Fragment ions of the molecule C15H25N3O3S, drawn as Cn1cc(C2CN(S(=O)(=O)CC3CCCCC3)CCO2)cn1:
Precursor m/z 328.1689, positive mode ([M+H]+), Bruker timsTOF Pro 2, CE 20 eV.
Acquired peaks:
s (over 30%): 167.106	328.170 [C15H26N3O3S+]. m (5 to 30%): 83.062 [C4H7N2+]	204.107 [C9H18NO2S+]	264.208. w (up to 5%): 97.102 [C7H13+]	108.012 [C2H6NO2S+]	109.077 [C6H9N2+]	125.072 [C6H9N2O+]	136.088 [C7H10N3+]	166.099 [C8H12N3O+]	246.117 [C11H20NO3S+].
Ion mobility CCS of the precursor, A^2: 181.9
